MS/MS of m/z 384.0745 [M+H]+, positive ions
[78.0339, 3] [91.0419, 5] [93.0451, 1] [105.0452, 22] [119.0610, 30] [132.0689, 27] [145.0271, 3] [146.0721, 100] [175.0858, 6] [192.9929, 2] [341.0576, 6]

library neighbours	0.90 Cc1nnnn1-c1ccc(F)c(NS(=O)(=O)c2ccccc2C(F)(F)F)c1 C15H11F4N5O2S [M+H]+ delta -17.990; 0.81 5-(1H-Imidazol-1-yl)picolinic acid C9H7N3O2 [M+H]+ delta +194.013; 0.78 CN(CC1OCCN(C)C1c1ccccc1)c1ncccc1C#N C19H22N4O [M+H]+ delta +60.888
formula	C15H12F3N5O2S
fragments	145.0271 C7H4F3+
smiles	c1c(NS(=O)(=O)c2ccccc2C(F)(F)F)cccc1-n1nnnc1C
instrument	Bruker timsTOF Pro 2
collision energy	40 eV
ccs	181.1
